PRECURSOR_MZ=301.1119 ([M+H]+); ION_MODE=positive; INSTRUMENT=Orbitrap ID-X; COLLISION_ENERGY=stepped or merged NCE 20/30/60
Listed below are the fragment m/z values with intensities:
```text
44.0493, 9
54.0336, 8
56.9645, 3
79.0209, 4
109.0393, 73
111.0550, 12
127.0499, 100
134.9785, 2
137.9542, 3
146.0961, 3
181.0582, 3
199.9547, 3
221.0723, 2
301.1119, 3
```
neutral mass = 300.1045
precursor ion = C15H17N4OS+
fragments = 111.0550 C5H7N2O+; 109.0393 C5H5N2O+
formula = C15H16N4OS
rdbe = 10
groups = amide, nitrile, thiophene, pyrazole
smiles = CC1CCc2c(sc(NC(=O)c3ccn(C)n3)c2C#N)C1
name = N-(3-cyano-6-methyl-4,5,6,7-tetrahydro-1-benzothiophen-2-yl)-1-methyl-1H-pyrazole-3-carboxamide
